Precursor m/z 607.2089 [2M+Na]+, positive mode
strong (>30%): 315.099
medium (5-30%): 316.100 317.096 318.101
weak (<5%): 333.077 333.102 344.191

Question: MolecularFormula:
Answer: C14H17ClN4O
Question: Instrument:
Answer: Bruker timsTOF Pro 2
Question: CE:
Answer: 40 eV
Question: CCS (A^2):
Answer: 240.2
